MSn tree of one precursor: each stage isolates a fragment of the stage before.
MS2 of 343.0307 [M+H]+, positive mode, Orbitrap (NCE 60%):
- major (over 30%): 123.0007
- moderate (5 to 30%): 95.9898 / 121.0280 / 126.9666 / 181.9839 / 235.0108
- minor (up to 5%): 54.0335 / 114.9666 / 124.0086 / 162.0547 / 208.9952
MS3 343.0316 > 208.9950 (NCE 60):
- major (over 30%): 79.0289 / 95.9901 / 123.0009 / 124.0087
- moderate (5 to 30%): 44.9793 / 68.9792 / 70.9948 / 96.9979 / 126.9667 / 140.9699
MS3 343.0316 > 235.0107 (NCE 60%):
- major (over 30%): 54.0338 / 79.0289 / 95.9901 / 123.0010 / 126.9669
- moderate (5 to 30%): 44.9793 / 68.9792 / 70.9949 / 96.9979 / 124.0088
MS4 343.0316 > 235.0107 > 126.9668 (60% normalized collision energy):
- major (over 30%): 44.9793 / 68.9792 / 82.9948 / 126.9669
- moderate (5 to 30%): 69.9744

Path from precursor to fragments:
C15H11N4O2S2+ -(C8H6O2)-> C7H5N4S2+
C15H11N4O2S2+ -(C6H4O2)-> C9H7N4S2+
{"formula": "C15H10N4O2S2", "smiles": "n1nc(C2COc3ccccc3O2)n2nc(-c3cccs3)sc12"}
